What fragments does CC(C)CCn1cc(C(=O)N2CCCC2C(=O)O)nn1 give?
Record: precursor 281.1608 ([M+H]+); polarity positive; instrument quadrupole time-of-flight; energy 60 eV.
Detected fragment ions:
68.0509 (16, C4H6N+), 70.0300 (12, C3H4NO+), 70.0661 (100, C4H8N+), 71.0863 (13, C5H11+), 80.0505 (29, C5H6N+), 94.0662 (20), 95.0613 (17), 96.0447 (14, C5H6NO+), 98.0610 (18, C5H8NO+), 107.0620 (11, C6H7N2+), 110.0979 (13), 123.0922 (12, C7H11N2+)
